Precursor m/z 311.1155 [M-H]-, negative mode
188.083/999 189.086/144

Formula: C16H16N4O3. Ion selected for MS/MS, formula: C16H15N4O3-. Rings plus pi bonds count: 11. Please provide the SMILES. CN(Cc1nc2ccccc2c(=O)[nH]1)C(=O)NCc1ccco1. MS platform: Bruker timsTOF Pro 2. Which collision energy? 20 eV. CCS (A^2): 173.4.
